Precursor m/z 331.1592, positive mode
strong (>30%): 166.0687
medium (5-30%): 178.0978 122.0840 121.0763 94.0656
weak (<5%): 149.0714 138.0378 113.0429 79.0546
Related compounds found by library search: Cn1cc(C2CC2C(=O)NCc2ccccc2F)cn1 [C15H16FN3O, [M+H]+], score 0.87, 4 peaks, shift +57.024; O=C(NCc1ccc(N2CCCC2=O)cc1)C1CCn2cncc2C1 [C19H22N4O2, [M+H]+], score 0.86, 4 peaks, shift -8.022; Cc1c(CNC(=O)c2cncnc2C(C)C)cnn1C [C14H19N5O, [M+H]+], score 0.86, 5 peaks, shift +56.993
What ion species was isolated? [M+H]+
Exact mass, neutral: 330.1514
Proposed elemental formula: C17H22N4OS
Q: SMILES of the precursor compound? CN(C)c1cc(C(=O)NCCc2nc3c(s2)CCCC3)ccn1
Which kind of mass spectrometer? Bruker timsTOF Pro 2
CE: 40 eV
CCS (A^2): 186.9
